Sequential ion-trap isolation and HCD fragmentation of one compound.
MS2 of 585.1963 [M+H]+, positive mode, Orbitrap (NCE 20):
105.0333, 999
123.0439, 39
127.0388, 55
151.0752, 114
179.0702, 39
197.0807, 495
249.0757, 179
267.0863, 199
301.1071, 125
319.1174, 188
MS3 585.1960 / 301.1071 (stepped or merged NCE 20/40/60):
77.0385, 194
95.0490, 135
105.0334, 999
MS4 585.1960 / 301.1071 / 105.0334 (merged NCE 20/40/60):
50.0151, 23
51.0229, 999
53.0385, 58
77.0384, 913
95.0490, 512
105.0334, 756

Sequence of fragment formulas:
C30H33O12+, minus C13H16O7 gives C17H17O5+, minus C10H12O4 gives C7H5O+
Q: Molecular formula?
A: C30H32O12
Q: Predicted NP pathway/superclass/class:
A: Terpenoids > Monoterpenoids > Pinane monoterpenoids
Q: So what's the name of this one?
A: Benzoylalbiflorin
Q: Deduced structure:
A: CC12CC(O)C3CC1(OC1OC(COC(=O)c4ccccc4)C(O)C(O)C1O)C3(COC(=O)c1ccccc1)C(=O)O2
Q: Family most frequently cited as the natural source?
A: Paeoniaceae
